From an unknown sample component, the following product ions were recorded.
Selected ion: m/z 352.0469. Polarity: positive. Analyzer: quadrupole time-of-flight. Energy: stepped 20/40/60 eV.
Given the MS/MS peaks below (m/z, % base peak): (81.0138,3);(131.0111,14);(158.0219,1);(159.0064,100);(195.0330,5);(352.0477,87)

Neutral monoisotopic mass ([M+H]+): 352.0469 - 1.0073 = 351.0396 Da
Accurate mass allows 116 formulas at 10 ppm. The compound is C16H9ClF3N3O (+2.8 ppm, 12 rings plus double bonds).
My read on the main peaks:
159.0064 C7H2F3O+, loss of C9H8ClN3
131.0111 C6H2F3+, loss of C10H8ClN3O
For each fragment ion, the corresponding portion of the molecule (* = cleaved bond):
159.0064 *C(=O)c1c(F)cc(F)cc1F
131.0111 *c1c(F)cc(F)cc1F
Formula C16H9ClF3N3O - structure c1ccc(-n2nccc2NC(=O)c2c(F)cc(F)cc2F)cc1Cl.
